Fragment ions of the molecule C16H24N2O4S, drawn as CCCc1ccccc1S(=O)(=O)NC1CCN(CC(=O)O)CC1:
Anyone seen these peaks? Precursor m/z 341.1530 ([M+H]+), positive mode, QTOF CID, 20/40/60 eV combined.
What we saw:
m_z = [83.074, 88.040, 91.055, 96.081, 114.056, 114.092, 142.087, 295.149, 341.154]
relInt = [5, 18, 4, 12, 9, 5, 98, 4, 100]
CCS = 179.1
